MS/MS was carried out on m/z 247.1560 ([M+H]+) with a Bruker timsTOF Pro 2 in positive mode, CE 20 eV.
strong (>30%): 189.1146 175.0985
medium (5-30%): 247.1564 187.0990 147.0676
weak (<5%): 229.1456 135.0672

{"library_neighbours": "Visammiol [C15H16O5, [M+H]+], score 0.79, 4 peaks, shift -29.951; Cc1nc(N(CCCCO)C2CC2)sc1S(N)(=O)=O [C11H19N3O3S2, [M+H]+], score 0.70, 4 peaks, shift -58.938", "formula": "C13H18N4O", "smiles": "Cc1cc(C#N)nc(N(CCCCO)C2CC2)n1"}
